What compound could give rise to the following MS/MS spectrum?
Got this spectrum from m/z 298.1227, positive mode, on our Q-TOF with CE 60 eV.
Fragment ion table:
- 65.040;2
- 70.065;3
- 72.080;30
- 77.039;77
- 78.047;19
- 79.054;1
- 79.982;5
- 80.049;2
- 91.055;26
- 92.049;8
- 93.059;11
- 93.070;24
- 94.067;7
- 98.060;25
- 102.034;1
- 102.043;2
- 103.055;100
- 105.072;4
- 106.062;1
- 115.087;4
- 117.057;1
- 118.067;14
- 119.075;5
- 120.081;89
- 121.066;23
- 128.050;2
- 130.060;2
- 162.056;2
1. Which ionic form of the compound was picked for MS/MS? [M+H]+
2. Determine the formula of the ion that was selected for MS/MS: C13H20N3O3S+
3. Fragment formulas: 120.081 C8H10N+, 103.055 C8H7+, 77.039 C6H5+
4. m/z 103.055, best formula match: C8H7+
5. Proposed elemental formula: C13H19N3O3S
6. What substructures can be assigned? sulfonamide, urea, benzene ring, pyrrolidine
7. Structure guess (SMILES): CC(NC(=O)N1CCCC1)c1ccc(S(N)(=O)=O)cc1
